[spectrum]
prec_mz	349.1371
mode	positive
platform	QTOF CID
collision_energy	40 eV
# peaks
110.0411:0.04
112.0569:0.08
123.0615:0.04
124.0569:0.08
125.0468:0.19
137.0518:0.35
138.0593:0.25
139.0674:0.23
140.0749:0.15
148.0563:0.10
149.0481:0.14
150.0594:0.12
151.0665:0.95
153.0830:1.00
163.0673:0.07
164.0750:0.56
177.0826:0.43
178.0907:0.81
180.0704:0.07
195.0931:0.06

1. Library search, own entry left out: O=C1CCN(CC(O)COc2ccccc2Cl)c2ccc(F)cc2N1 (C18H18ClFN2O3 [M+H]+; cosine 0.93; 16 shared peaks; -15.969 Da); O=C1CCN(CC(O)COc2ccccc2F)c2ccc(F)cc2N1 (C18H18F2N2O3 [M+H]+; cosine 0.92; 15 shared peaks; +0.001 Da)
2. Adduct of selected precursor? [M+H]+
3. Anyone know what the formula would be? C18H18F2N2O3
4. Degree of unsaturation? 10
5. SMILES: O=C1CCN(CC(O)COc2ccc(F)cc2)c2ccc(F)cc2N1
